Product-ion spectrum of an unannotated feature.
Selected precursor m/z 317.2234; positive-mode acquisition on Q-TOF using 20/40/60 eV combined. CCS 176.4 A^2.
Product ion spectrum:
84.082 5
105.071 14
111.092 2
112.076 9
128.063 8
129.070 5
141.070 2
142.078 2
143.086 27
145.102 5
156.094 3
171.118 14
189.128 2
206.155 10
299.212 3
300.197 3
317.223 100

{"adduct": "[M+H]+", "formula": "C19H28N2O2", "smiles": "Cc1ccccc1C1(CNC(=O)C2CCCC2N)CCOCC1"}
